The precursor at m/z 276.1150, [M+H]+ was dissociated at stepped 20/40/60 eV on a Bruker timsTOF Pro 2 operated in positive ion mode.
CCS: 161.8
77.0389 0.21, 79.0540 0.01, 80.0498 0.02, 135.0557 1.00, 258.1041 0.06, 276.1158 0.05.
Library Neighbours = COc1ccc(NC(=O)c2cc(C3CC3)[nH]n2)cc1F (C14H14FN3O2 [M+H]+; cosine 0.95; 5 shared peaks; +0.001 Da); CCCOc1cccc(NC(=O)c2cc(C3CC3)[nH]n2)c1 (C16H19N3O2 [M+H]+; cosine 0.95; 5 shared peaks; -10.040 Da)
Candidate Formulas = C8H20Cl2FN5 (-0.9 ppm), C11H15F2N3O3 (-1.5 ppm), C14H14FN3O2 (+2.6 ppm); 23 CHNOPSFCl formulas within 10 ppm
Formula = C14H14FN3O2
Fragments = 258.1041 C14H13FN3O+, 135.0557 C7H7N2O+, 77.0389 C6H5+
Groups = amide; methoxy; benzene ring; pyrazole; aryl fluoride
Smiles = c1c(F)ccc(NC(=O)c2cc(C3CC3)[nH]n2)c1OC
Name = 5-cyclopropyl-N-(4-fluoro-2-methoxyphenyl)-1H-pyrazole-3-carboxamide
